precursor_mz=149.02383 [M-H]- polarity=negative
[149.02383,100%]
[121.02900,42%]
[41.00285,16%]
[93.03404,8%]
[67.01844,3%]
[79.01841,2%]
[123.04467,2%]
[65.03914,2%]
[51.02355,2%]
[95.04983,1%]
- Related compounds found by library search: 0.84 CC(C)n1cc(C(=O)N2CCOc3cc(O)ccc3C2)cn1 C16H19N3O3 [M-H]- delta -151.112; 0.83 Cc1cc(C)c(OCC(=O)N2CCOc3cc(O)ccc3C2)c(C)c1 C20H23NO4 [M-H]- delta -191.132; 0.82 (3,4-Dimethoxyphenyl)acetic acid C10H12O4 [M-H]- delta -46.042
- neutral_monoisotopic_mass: 150.0317
- Formula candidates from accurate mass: C3H7ClN4O (+1.8 ppm), C6H8F2S (-2.5 ppm), C8H6O3 (-3.9 ppm)
- Chemical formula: C8H6O3
- Formula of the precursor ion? C8H5O3-
- 2D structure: O1CC(=O)c2ccc(O)cc21
- Best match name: 6-hydroxybenzofuran-3(2H)-one
- MS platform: Orbitrap ID-X
- Energy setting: merged NCE 20/45/60
